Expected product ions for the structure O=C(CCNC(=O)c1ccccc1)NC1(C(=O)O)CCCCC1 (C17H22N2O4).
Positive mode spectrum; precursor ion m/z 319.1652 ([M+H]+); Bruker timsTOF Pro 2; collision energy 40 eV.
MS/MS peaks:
m/e	rel. int. (%)	Annotation
77.0390	7	C6H5+
81.0699	2	C6H9+
98.0968	31	C6H12N+
105.0336	100	C7H5O+
122.0606	4	C7H8NO+
134.0606	8	C8H8NO+
152.1074	3	C9H14NO+
176.0714	7	C10H10NO2+
CCS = 180.3
